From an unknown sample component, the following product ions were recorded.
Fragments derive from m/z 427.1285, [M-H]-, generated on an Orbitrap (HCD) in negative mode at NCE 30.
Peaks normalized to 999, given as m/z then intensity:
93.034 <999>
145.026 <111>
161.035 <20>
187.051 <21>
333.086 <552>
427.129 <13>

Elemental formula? C23H19F3N2O3
Top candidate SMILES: O=C(NCCOc1ccccc1)c1ccccc1NC(=O)c1ccccc1C(F)(F)F
